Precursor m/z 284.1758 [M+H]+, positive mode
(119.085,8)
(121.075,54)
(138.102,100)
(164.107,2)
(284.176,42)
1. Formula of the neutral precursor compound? C17H21N3O
2. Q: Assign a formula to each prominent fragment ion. 138.102 C7H12N3+, 121.075 C7H9N2+, 119.085 C9H11+
3. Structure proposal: CCc1cccc(CC(=O)NC2CCc3[nH]ncc3C2)c1
4. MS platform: Orbitrap ID-X
5. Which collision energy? 20% (normalized)
